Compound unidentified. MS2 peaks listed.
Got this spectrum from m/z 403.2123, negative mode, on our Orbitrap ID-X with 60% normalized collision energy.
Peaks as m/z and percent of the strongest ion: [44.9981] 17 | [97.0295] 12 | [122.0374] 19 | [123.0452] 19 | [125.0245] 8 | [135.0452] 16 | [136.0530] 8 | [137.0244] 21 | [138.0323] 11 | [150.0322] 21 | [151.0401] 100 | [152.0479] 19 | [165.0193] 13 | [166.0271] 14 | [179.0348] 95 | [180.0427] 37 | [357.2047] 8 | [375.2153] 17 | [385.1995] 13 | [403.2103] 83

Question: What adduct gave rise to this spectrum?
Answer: [M-H]-
Question: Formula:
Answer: C23H32O6
Question: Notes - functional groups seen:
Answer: aldehyde, phenol, alcohol, benzene ring
Question: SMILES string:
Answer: CC1CCC2C(C)(C)C(O)C(O)CC2(C)C12Cc1c(O)cc(CO)c(C=O)c1O2
